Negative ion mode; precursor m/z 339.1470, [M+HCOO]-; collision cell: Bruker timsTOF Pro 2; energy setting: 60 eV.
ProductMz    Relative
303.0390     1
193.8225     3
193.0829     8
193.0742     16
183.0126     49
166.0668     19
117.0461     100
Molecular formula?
C17H18N4O
Putative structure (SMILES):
CCNC(=O)NCc1ccc(-n2cnc3ccccc32)cc1
